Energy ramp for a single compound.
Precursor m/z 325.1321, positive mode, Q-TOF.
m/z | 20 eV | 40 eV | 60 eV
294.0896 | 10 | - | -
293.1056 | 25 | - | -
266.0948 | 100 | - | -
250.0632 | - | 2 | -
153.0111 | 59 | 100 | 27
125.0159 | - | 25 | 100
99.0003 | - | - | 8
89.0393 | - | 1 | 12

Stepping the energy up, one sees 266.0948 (C14H17ClNO2+) lose its lead to 125.0159 (C7H6Cl+).
1. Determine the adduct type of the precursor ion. [M+H]+
2. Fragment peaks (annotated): 293.1056 C15H18ClN2O2+; 266.0948 C14H17ClNO2+; 153.0111 C8H6ClO+; 125.0159 C7H6Cl+; 89.0393 C7H5+
3. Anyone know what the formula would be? C16H21ClN2O3
4. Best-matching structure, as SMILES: CNC(=O)C1(COC)CCCN1C(=O)c1cccc(Cl)c1C
